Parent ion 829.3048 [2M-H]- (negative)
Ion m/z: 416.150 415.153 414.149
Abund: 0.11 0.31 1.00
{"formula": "C21H25N3O4S", "fragments": "414.149 C21H24N3O4S-", "instrument": "Bruker timsTOF Pro 2", "collision_energy": "20 eV", "ccs": "280.4"}
